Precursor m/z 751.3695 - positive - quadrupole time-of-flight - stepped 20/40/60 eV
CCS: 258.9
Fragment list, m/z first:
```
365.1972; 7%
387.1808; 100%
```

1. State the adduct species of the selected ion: [2M+Na]+
2. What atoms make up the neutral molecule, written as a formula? C21H24N4O2
3. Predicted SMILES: Cc1nnc(-c2cccc(C(=O)NCC(Nc3ccccc3)C(C)C)c2)o1
4. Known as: 3-(5-methyl-1,3,4-oxadiazol-2-yl)-N-[3-methyl-2-(phenylamino)butyl]benzamide
